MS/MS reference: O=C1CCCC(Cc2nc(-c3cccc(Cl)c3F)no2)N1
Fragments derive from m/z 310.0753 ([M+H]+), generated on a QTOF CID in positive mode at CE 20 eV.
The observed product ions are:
      m/e Intensity
===================
   70.065      0.02
   98.060      1.00
  171.013      0.09
  213.023      0.16
  310.076      0.17
CCS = 168.4
